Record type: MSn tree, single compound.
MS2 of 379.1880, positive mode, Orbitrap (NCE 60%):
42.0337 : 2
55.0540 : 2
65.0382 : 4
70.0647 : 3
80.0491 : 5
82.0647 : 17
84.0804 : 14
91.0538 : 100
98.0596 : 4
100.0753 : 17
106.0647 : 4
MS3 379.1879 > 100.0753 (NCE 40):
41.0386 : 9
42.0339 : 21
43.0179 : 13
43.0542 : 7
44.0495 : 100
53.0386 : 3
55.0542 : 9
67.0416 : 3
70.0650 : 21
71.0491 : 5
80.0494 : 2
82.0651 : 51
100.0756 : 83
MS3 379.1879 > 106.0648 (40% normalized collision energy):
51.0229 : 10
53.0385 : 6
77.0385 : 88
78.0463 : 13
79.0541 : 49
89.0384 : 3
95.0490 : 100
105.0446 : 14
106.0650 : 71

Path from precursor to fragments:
C20H23N6O2+ -(C15H13N5O)-> C5H10NO+
C20H23N6O2+ -(C13H15N5O2)-> C7H8N+
Determine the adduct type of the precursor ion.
[M+H]+
Assigned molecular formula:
C20H22N6O2
Annotated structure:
C(=O)(CN1CCC(OCc2ccccc2)C1)Nc1cccc(-c2nn[nH]n2)c1
